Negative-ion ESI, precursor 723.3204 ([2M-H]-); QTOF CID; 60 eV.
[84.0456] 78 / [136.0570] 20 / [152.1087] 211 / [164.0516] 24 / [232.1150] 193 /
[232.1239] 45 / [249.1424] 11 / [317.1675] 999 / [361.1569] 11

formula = C19H23FN2O4
smiles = Cc1ccc(CNC(=O)C2CCN(C(=O)C3(C(=O)O)CC3)CC2)cc1F
